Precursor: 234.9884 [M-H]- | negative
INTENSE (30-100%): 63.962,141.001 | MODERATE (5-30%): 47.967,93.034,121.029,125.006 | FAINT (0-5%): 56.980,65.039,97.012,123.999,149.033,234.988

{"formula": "C8H6F2O4S", "precursor_ion": "C8H5F2O4S-", "fragments": "141.001 C6H5O2S-; 125.006 C6H5OS-; 121.029 C7H5O2-; 93.034 C6H5O-; 63.962 O2S-", "groups": "carboxylic acid; sulfone; benzene ring", "smiles": "OC(=O)c1ccccc1S(=O)(=O)C(F)F", "instrument": "Orbitrap ID-X, MSn scans merged into one pseudo-MS2", "collision_energy": "merged NCE 15/20/40/60"}
